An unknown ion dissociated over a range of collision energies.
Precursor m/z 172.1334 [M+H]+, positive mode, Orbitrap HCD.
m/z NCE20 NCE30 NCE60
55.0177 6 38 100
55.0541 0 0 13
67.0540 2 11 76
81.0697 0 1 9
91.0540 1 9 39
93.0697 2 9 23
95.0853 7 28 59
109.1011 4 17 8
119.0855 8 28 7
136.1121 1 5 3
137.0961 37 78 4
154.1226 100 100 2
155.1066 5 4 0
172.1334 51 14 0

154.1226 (C9H16NO+) is most intense at low collision energy but is overtaken by 55.0177 (C3H3O+) at high collision energy.
Question: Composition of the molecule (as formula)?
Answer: C9H17NO2
Question: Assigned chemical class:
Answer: Organic acids and derivatives > Carboxylic acids and derivatives > Amino acids, peptides, and analogues
Question: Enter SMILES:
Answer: NCC1(CC(=O)O)CCCCC1
Question: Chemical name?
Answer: gabapentin
